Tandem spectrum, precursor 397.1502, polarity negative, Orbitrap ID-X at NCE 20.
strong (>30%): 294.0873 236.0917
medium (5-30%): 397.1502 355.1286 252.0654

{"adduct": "[M-H]-", "neutral_mass": "398.1590", "precursor_ion": "C20H21N4O5-", "formula": "C20H22N4O5", "class": "Phenylpropanoids and polyketides / Depsides and depsidones", "groups": "ester; amide; guanidine; benzene ring", "smiles": "CN(C)C(=O)COC(=O)Cc1ccc(OC(=O)c2ccc(N=C(N)N)cc2)cc1", "name": "Camostat Mesilate"}
